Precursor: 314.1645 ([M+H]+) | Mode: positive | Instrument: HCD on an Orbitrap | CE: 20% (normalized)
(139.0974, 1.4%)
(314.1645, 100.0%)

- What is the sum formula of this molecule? C13H23N5O2S
- Composition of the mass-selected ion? C13H24N5O2S+
- Which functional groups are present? sulfonamide, piperazine
- Inferred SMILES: CCCS(=O)(=O)N1CCN(c2cc(N(C)C)cnn2)CC1
